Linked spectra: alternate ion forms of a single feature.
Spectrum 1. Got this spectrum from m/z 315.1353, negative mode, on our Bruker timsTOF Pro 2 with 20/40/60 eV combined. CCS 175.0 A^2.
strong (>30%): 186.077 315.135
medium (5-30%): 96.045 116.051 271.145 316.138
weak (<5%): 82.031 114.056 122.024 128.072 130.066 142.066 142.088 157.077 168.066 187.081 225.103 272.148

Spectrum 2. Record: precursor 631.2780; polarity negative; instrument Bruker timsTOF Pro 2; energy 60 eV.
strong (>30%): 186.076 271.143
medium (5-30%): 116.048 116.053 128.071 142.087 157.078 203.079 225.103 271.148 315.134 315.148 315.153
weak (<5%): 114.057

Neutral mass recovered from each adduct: 316.1426 from 315.1353 as [M-H]-, 316.1426 from 631.2780 as [2M-H]-.
{"formula": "C17H20N2O4", "fragments": "from the [M-H]- precursor, 271.145 C16H19N2O2-; 186.077 C8H12NO4-; 128.072 C6H10NO2-; 116.051 C8H6N-; 96.045 C5H6NO-", "smiles": "c1[nH]c2ccccc2c1CC(NC(=O)C1CC1OCC)C(=O)O"}
